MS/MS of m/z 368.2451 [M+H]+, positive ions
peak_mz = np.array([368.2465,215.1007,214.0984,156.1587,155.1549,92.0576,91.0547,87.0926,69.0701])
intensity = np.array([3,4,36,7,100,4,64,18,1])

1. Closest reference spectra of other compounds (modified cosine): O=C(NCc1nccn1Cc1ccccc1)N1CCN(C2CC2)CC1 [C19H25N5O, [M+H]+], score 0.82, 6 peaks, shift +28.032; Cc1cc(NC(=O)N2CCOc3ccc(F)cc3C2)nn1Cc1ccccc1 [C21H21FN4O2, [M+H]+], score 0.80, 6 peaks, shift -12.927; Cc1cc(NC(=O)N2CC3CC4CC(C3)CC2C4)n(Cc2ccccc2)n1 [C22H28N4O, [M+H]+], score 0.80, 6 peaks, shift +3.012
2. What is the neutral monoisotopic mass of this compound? 367.2372
3. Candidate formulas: C21H29N5O (+1.7 ppm), C21H37NS2 (+2.9 ppm), C20H34ClN3O (-3.3 ppm), C15H34ClN5O3 (+7.6 ppm); 23 CHNOPSFCl formulas within 10 ppm
4. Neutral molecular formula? C21H29N5O
5. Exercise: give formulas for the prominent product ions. 214.0984 C12H12N3O+, 155.1549 C9H19N2+, 91.0547 C7H7+, 87.0926 C4H11N2+
6. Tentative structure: Cc1cc(NC(=O)N2CCN(C3CCCC3)CC2)n(Cc2ccccc2)n1
7. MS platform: Bruker timsTOF Pro 2
8. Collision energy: 20/40/60 eV combined
9. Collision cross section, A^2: 186.3
